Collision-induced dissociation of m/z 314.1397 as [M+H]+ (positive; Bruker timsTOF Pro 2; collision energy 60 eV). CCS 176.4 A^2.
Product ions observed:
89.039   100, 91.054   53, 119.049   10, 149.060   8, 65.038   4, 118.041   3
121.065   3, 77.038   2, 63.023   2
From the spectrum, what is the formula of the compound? C18H19NO4
Give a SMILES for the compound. COCc1ccc(C(=O)NCCc2ccc3c(c2)OCO3)cc1
